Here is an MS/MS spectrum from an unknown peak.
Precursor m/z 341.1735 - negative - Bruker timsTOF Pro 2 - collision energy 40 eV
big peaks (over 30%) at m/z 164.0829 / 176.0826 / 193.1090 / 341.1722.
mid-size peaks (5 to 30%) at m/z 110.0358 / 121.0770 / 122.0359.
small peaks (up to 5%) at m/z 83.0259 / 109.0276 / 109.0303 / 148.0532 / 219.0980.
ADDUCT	[M+Cl]-
FORMULA	C16H26N4O2
GROUPS	ester; tertiary amine; aniline nitrogen; piperidine; pyrimidine
SMILES	CCOC(=O)c1cnc(N(C)C2CCN(C)C(C)C2)nc1C
